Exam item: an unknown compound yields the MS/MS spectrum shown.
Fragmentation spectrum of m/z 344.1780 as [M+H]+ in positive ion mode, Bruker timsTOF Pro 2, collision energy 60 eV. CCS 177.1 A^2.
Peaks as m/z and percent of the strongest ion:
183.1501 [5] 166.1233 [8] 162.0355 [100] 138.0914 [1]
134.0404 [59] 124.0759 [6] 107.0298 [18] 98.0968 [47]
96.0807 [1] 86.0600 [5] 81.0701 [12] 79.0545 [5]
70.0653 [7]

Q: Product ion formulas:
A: 162.0355 C9H5FNO+, 134.0404 C8H5FN+, 98.0968 C6H12N+
Q: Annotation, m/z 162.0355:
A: C9H5FNO+
Q: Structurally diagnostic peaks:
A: 70.0653 = pyrrolinium (proline/pyrrolidine immonium)
Q: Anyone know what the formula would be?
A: C19H22FN3O2
Q: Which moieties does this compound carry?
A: amide; lactam; benzene ring; indole; aryl fluoride
Q: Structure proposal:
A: O=C(c1c[nH]c2cccc(F)c12)N1CCCC(N2CCCC2=O)CC1
